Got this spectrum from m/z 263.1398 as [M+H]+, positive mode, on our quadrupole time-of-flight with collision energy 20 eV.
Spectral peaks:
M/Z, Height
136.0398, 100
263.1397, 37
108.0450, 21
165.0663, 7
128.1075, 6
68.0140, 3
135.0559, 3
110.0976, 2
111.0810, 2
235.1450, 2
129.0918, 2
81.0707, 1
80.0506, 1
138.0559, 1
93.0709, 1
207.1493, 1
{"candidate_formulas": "C7H18N8OS (+0.4 ppm), C14H18N2O3 (+3.0 ppm), C12H15FN6 (-6.5 ppm), C14H18F4 (-7.4 ppm); 14 CHNOPSFCl formulas within 10 ppm", "formula": "C14H18N2O3", "fragments": "165.0663 C8H9N2O2+, 136.0398 C7H6NO2+, 108.0450 C6H6NO+", "smiles": "O=C(c1conc1C1CC1)N1CC(C2CCOC2)C1"}
